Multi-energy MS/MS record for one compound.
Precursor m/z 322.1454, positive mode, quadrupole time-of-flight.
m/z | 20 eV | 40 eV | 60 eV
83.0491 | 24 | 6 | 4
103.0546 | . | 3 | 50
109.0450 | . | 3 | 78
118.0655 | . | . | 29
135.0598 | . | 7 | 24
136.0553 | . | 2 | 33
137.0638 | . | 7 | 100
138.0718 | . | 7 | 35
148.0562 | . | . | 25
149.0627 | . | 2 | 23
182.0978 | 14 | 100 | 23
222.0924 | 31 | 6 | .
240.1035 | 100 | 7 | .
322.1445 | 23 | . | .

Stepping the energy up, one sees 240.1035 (C12H15FNO3+) lose its lead to 137.0638 (C8H8FN+).
adduct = [M+H]+
fragments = 240.1035 C12H15FNO3+, 222.0924 C12H13FNO2+, 182.0978 C10H13FNO+, 148.0562 C9H7FN+, 138.0718 C8H9FN+, 137.0638 C8H8FN+, 136.0553 C8H7FN+, 135.0598 C9H8F+
formula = C17H20FNO4
smiles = O=C(OCC(=O)N1CCOC(c2ccc(F)cc2)C1)C1CCC1
name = 2-[2-(4-fluorophenyl)morpholin-4-yl]-2-oxoethyl cyclobutanecarboxylate
